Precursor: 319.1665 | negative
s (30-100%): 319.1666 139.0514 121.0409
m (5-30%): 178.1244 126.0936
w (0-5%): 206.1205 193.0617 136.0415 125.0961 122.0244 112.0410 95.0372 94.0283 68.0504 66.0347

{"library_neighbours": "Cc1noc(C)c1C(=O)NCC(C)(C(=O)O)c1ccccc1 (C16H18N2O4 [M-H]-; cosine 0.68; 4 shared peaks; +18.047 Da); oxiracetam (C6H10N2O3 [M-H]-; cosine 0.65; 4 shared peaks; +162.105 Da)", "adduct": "[M-H]-", "candidate_formulas": "C17H24N2O4 (+0.5 ppm), C12H24F4N2O3 (+4.6 ppm), C15H29O5P (-4.6 ppm), C15H29FN2S2 (-5.8 ppm), C17H24F4O (-8.0 ppm); 26 CHNOPSFCl formulas within 10 ppm", "formula": "C17H24N2O4", "fragments": "178.1244 C11H16NO-; 139.0514 C6H7N2O2-; 126.0936 C7H12NO-; 122.0244 C6H4NO2-; 121.0409 C6H5N2O-", "groups": "amide, alcohol, furan", "name": "5-{[(3-cyclohexyl-3-hydroxycyclobutyl)formamido]methyl}furan-2-carboxamide", "smiles": "NC(=O)c1ccc(CNC(=O)C2CC(O)(C3CCCCC3)C2)o1", "instrument": "Bruker timsTOF Pro 2", "collision_energy": "20/40/60 eV combined", "ccs": "180.2"}
